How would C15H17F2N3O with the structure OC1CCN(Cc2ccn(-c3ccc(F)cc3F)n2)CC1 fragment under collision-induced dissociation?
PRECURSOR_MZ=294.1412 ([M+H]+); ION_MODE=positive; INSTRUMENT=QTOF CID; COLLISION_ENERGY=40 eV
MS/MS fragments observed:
+ 0-5% at m/z 173.052, 164.033, 146.041.
++ 5-30% at m/z 166.047, 153.039, 140.032.
+++ 30-100% at m/z 193.058.
